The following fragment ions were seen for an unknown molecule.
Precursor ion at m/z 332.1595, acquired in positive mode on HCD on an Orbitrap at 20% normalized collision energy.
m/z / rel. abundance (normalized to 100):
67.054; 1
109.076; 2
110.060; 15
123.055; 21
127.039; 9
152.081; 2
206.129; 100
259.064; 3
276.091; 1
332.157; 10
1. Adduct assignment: [M+H]+
2. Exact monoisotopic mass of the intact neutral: 331.1532
3. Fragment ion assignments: 206.129 C11H16N3O+; 123.055 C6H7N2O+; 110.060 C6H8NO+
4. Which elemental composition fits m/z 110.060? C6H8NO+
5. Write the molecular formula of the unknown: C17H21N3O4
6. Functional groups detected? amide, piperidine, pyrazole
7. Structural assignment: C1CN(C(=O)c2cc(C)nn2C)CCC1Oc1cc(C)oc(=O)c1
